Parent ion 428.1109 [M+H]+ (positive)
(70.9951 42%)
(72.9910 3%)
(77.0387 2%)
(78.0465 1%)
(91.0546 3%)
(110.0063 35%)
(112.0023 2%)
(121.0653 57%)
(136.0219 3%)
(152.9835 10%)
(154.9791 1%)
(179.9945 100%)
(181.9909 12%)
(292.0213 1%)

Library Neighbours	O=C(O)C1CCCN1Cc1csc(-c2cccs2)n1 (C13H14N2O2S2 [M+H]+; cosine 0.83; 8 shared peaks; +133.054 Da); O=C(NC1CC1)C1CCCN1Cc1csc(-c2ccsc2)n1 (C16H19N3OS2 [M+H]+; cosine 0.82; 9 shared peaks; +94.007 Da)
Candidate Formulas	C13H29Cl2FN3O3PS (+1.9 ppm), C21H21N3O3S2 (+2.8 ppm), C19H19F2NO8 (-9.9 ppm); 237 CHNOPSFCl formulas within 10 ppm
Formula	C21H21N3O3S2
Fragments	179.9945 C8H6NS2+; 121.0653 C8H9O+
Groups	imide; methoxy; urea; benzene ring; thiophene; thiazole
Smiles	COc1ccc(CCC2(C)NC(=O)N(Cc3csc(-c4ccsc4)n3)C2=O)cc1
Instrument	Bruker timsTOF Pro 2
Collision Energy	60 eV
Ccs	187.9
